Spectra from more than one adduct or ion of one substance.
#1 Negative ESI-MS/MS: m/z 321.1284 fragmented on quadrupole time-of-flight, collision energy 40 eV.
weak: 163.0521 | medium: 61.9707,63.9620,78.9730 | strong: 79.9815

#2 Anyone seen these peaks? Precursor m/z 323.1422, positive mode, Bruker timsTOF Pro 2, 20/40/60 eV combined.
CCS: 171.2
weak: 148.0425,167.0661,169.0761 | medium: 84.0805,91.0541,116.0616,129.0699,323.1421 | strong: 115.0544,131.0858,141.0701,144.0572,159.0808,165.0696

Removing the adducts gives 322.1357 from 321.1284 as [M-H]-; 322.1349 from 323.1422 as [M+H]+.
1. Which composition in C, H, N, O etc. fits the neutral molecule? C16H22N2O3S
2. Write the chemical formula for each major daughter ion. from the [M-H]- precursor, 79.9815 H2NO2S-, 78.9730 HNO2S-, 63.9620 O2S-, 61.9707 NOS-
3. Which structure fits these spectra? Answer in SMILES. Cc1ccccc1C1CC1C(=O)N1CCCC(S(N)(=O)=O)C1
